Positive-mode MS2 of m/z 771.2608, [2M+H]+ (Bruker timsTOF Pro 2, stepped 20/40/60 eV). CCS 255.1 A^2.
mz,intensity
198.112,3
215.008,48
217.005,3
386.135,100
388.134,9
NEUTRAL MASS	385.1272
FORMULA	C17H21F2N3O3S
FRAGMENTS	198.112 C10H16NO3+
NAME	11-[3-(difluoromethyl)-1-methyl-1H-thieno[2,3-c]pyrazole-5-carbonyl]-3,8-dioxa-11-azaspiro[5.6]dodecane
SMILES	Cn1nc(C(F)F)c2cc(C(=O)N3CCOCC4(CCOCC4)C3)sc21
